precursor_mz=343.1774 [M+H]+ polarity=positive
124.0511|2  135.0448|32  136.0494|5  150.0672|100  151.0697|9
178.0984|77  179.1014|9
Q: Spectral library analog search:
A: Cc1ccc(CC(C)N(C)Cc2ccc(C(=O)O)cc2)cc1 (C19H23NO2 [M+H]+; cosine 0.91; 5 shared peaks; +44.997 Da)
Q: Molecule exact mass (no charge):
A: 342.1692
Q: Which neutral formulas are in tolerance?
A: C18H22N4O3 (+2.7 ppm), C16H24F2N4S (+3.4 ppm), C16H32Cl2O3 (-8.0 ppm); 47 CHNOPSFCl formulas within 10 ppm
Q: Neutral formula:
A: C18H22N4O3
Q: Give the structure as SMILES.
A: CN(Cc1ccc2c(c1)OCO2)C(=O)Nc1cc(C2CCC2)nn1C
Q: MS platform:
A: Bruker timsTOF Pro 2
Q: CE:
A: 40 eV
Q: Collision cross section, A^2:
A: 186.0
